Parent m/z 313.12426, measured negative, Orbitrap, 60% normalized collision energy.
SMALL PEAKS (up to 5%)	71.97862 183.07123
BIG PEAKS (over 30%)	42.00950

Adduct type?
[M-H]-
Formula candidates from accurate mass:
C17H21F3S (-0.2 ppm), C16H24Cl2N2 (-0.4 ppm), C12H27O5PS (-0.5 ppm), C15H18N6S (+0.5 ppm), C14H19F5O2 (+3.2 ppm); 23 CHNOPSFCl formulas within 5 ppm
Give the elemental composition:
C15H18N6S
Which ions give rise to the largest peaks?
183.07123 C7H11N4S-
Assigned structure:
c1ccc2[nH]c(CSc3nnnn3C3CCCCC3)nc2c1
